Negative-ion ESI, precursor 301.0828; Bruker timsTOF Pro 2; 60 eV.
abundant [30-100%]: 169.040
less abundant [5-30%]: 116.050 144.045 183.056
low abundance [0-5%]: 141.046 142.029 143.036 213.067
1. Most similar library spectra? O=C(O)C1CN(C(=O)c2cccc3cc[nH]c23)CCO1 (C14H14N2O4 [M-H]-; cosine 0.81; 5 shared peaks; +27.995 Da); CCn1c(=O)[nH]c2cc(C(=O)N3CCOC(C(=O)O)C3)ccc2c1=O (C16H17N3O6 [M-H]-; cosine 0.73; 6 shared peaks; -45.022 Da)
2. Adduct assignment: [M-H]-
3. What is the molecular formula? C15H14N2O5
4. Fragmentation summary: 183.056 C11H7N2O-, 169.040 C10H5N2O-, 116.050 C8H6N-
5. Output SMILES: c1cccc2nc(O)cc(C(=O)N3CCOC(C(=O)O)C3)c12
